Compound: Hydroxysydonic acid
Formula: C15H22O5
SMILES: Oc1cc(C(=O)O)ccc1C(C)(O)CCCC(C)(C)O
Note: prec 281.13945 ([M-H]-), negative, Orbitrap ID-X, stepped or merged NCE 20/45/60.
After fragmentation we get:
S [30-100%]: m/z 93.03416 [C6H5O-], 281.13785 [C15H21O5-]
M [5-30%]: m/z 137.02412 [C7H5O3-]
W [0-5%]: m/z 65.03933 [C5H5-], 161.09687 [C11H13O-], 179.03458 [C9H7O4-], 263.12760 [C15H19O4-]
